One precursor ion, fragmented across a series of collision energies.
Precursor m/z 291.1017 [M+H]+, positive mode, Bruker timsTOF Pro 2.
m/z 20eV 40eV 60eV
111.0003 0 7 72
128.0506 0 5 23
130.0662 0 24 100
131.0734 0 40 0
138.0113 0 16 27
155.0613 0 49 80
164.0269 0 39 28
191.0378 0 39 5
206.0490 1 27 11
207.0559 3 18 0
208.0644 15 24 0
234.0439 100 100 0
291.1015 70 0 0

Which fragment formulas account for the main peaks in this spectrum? 234.0439 C11H9ClN3O+; 208.0644 C10H11ClN3+; 206.0490 C10H9ClN3+; 191.0378 C10H8ClN2+; 111.0003 C6H4Cl+
Neutral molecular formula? C14H15ClN4O
What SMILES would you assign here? C=CCNC(=O)Nc1nn(-c2ccc(Cl)cc2)cc1C
Name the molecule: 1-[1-(4-chlorophenyl)-4-methyl-1H-pyrazol-3-yl]-3-(prop-2-en-1-yl)urea
